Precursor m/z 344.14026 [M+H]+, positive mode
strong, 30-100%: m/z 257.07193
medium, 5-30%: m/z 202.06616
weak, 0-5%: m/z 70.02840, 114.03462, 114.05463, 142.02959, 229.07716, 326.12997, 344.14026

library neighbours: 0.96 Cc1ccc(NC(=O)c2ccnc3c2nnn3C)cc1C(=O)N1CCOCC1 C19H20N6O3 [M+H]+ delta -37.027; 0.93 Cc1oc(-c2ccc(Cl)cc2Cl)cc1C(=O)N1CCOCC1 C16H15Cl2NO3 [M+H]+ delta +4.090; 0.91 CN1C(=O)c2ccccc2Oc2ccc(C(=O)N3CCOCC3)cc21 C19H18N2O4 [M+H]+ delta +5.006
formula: C18H18FN3O3
precursor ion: C18H19FN3O3+
neutral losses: C4H9NO (morpholine) to 257.07193
groups: amide, benzene ring, pyridine, morpholine, aryl fluoride
smiles: Cc1ccc(NC(=O)c2ccc(F)cn2)cc1C(=O)N1CCOCC1
instrument: Orbitrap ID-X
collision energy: NCE 30%
